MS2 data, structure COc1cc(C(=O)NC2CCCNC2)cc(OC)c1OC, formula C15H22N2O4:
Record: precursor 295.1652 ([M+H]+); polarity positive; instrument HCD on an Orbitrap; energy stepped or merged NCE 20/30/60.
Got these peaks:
**intense [over 30%]** 195.0653,295.1656
**moderate [5 to 30%]** 79.0542,84.0807,124.0519,139.0754,152.0468,167.0705
**faint [up to 5%]** 81.0335,95.0491,109.0648,122.0362
